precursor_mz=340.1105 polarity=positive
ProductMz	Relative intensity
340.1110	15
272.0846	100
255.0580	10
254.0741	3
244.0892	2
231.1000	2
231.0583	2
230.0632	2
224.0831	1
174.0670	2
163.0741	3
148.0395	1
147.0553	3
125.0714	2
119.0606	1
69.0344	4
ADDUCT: [M+H]+
FORMULA: C15H15F2N3O4
SMILES: O=C(Nc1ccc(OCc2noc(C3CC3)n2)cc1)C(F)(F)CO
INSTRUMENT: Bruker timsTOF Pro 2
COLLISION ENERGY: 20 eV
CCS: 248.3
